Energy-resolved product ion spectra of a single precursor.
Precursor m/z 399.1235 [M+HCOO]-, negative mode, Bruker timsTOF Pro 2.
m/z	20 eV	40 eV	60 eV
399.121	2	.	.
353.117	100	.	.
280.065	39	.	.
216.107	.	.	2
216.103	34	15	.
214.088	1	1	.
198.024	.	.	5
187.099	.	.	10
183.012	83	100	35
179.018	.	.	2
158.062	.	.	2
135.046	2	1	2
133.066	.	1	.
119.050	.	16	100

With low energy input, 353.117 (C16H21N2O5S-) is the prominent product ion; with high energy input, 119.050 (C8H7O-) is.
Q: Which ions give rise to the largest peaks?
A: 353.117 C16H21N2O5S-; 280.065 C13H14NO4S-; 183.012 C8H7O3S-; 119.050 C8H7O-
Q: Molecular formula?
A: C16H22N2O5S
Q: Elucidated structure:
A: CNC(=O)CC1(O)CCCN(S(=O)(=O)c2ccc3c(c2)COC3)C1
